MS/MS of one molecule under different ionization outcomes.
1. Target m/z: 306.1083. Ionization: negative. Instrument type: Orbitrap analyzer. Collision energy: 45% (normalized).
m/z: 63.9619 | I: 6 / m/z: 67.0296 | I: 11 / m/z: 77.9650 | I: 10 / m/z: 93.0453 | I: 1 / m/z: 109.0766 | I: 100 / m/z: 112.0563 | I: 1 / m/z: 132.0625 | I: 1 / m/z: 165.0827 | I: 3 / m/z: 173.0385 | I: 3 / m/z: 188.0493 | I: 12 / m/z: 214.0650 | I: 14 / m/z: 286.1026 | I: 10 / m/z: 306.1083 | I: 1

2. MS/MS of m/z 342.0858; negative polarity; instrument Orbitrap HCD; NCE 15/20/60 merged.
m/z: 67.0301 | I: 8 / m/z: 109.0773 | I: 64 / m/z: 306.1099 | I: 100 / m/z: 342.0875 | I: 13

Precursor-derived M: 307.1156 from 306.1083 as [M-H]-; 307.1164 from 342.0858 as [M+Cl]-.
{"formula": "C12H19F2N3O2S", "fragments": "from the [M-H]- precursor, 286.1026 C12H17FN3O2S-; 214.0650 C8H12N3O2S-; 188.0493 C6H10N3O2S-; 109.0766 C6H9N2-; 67.0296 C3H3N2-", "smiles": "C1CC(F)(F)CCC1NS(=O)(=O)c1cnn(C(C)C)c1", "name": "N-(4,4-difluorocyclohexyl)-1-(propan-2-yl)-1H-pyrazole-4-sulfonamide"}
